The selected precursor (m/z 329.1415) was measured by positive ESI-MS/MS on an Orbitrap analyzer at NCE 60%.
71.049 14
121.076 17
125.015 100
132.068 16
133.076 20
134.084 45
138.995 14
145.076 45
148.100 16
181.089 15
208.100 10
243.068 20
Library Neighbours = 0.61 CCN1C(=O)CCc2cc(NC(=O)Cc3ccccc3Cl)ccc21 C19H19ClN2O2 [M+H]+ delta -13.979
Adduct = [M+H]+
Formula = C19H21ClN2O
Diagnostic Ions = 125.015 = chlorobenzyl
Smiles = CC1CCN(c2cc(N)cc(C(=O)c3ccc(Cl)cc3)c2)CC1
